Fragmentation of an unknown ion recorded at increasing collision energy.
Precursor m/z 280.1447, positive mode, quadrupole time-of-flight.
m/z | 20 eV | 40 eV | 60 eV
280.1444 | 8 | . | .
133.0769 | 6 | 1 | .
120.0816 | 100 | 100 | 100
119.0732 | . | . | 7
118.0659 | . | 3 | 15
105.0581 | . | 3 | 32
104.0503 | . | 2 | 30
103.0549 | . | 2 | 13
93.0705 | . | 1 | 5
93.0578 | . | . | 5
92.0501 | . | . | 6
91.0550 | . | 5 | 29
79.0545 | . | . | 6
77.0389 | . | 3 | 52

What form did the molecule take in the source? [M+H]+
Fragment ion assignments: 120.0816 C8H10N+, 118.0659 C8H8N+, 105.0581 C7H7N+, 104.0503 C7H6N+, 103.0549 C8H7+, 91.0550 C7H7+, 77.0389 C6H5+
Molecular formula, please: C17H17N3O
SMILES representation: Cc1ccc(-c2nnc(CN(C)c3ccccc3)o2)cc1
